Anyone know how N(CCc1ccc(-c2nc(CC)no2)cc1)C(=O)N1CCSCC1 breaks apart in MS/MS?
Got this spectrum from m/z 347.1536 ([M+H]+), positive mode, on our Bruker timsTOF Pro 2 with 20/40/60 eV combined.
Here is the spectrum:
76.022 156
103.055 25
104.053 999
130.033 60
131.050 38
174.055 22
244.109 39
347.154 24
